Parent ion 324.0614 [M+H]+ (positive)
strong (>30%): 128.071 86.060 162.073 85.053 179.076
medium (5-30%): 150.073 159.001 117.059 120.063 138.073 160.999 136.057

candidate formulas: C8H19ClNO8P (+1.4 ppm), C13H13ClF3NO3 (+1.6 ppm), C6H16ClF2N7S2 (-7.4 ppm), C13H19Cl2NO2S (+8.6 ppm); 83 CHNOPSFCl formulas within 10 ppm
formula: C13H13ClF3NO3
fragments: 179.076 C7H11F2NO2+, 162.073 C7H10F2NO+, 159.001 C7H5ClFO+, 150.073 C6H10F2NO+, 128.071 C6H10NO2+, 117.059 C5H8FNO+, 86.060 C4H8NO+, 85.053 C4H7NO+
groups: amide, alcohol, benzene ring, pyrrolidine, aryl fluoride, aryl chloride
smiles: c1c(F)ccc(OCC(=O)N2CCC(O)(C(F)F)C2)c1Cl
instrument: Bruker timsTOF Pro 2
collision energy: 40 eV
ccs: 166.7
